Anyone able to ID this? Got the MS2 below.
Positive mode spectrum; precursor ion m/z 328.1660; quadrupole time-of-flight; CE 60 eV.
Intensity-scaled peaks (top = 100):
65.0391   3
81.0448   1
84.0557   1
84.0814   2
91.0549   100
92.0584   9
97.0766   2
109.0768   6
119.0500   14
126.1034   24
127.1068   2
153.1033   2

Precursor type [M+H]+; M(neutral) = 328.1660 - 1.0073 = 327.1587 Da.
Accurate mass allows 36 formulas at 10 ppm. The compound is C18H21N3O3 (+1.3 ppm, 10 rings plus double bonds).
Diagnostic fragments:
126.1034 C6H12N3+, loss of C12H10O3
119.0500 C8H7O+, loss of C10H15N3O2
109.0768 C6H9N2+, loss of C12H13NO3
91.0549 C7H7+, loss of C11H15N3O3; benzyl/tropylium
Annotation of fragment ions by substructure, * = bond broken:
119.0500 *C1COc2ccccc21
ID: CCc1nc(C2CCCN(C(=O)C3COc4ccccc43)C2)no1  FORMULA: C18H21N3O3
